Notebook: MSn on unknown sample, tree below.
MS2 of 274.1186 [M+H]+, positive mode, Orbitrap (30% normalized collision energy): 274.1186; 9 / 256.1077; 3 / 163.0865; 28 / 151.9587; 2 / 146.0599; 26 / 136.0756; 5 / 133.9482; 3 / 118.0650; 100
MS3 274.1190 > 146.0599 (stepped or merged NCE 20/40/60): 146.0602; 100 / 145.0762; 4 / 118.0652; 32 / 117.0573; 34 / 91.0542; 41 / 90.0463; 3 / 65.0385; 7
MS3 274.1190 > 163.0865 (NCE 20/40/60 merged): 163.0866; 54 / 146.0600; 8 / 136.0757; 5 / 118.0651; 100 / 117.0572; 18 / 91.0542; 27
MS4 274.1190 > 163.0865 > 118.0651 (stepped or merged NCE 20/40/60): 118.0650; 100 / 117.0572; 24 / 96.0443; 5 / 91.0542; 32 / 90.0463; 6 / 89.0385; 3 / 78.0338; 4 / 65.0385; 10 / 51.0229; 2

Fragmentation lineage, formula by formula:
C14H16N3O3+ -(C5H8N2O2)-> C9H8NO+
C14H16N3O3+ -(C5H5NO2)-> C9H11N2O+ -(CH3NO)-> C8H8N+
Q: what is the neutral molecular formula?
C14H15N3O3
Structure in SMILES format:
O=C1CCC(NC(=O)C2CCc3cccnc32)C(=O)N1
